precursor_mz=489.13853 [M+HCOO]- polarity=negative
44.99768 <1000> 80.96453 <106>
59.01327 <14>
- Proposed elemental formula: C24H25FO5S
- IHD? 12
- Chemotaxonomic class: Carbohydrates and carbohydrate conjugates
- Name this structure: Canagliflozin
- Structure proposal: Cc1ccc(C2OC(CO)C(O)C(O)C2O)cc1Cc1ccc(-c2ccc(F)cc2)s1
- MS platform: Orbitrap ID-X
- CE: 60% (normalized)
